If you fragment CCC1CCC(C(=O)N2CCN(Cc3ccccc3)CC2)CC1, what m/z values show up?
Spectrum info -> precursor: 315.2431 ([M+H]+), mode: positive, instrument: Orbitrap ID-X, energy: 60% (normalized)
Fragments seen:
(41.038,4%) "C3H5+"
(55.054,17%) "C4H7+"
(56.049,3%) "C3H6N+"
(69.069,100%) "C5H9+"
(70.065,3%) "C4H8N+"
(85.076,10%) "C4H9N2+"
(91.054,90%) "C7H7+"
(111.116,9%) "C8H15+"
(177.138,12%) "C11H17N2+"
